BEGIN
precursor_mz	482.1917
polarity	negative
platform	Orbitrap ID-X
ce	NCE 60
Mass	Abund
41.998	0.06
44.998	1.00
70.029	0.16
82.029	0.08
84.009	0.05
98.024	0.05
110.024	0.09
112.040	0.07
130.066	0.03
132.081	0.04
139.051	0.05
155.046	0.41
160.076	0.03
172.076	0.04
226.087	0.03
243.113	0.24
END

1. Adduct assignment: [M+HCOO]-
2. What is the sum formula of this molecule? C24H27N3O5
3. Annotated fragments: 243.113 C14H15N2O2-, 155.046 C6H7N2O3-, 44.998 CHO2-
4. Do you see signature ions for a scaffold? 41.998 = cyanate
5. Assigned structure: C1C(O)CN(C(=O)OCc2ccccc2)C1C(=O)NCC(=O)N1CCc2ccccc2C1
